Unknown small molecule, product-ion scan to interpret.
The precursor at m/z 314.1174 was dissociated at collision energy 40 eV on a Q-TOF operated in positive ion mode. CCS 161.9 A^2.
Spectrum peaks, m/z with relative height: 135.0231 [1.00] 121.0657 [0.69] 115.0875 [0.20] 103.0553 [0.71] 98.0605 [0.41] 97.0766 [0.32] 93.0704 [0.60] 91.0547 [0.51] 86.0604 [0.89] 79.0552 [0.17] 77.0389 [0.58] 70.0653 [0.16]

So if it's [M+H]+, the molecule itself is 314.1174 - 1.0073 = 313.1101 Da.
formula_candidates=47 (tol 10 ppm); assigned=C13H19N3O4S; error=+1.6 ppm; rdbe=6
How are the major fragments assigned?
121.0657 C8H9O+, loss of C5H11N3O3S
115.0875 C5H11N2O+, loss of C8H9NO3S
103.0553 C8H7+, loss of C5H13N3O4S
98.0605 C5H8NO+, loss of C8H12N2O3S
97.0766 C5H9N2+, loss of C8H11NO4S
93.0704 C7H9+, loss of C6H11N3O4S
91.0547 C7H7+, loss of C6H13N3O4S
86.0604 C4H8NO+, loss of C9H12N2O3S
77.0389 C6H5+, loss of C7H15N3O4S
Fragment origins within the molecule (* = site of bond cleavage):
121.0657 *CCCC(*)c1ccco1
115.0875 *N1CCNC(=O)CC1
98.0605 *CCNC(=O)CC*
Result: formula C13H19N3O4S, SMILES O=C1CCN(S(=O)(=O)N2CCCC2c2ccco2)CCN1
